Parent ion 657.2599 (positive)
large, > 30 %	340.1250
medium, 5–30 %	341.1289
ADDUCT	[2M+Na]+
NEUTRAL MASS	317.1351
FORMULA	C14H18F3N3O2
INSTRUMENT	Bruker timsTOF Pro 2
COLLISION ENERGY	20 eV
CCS	242.1
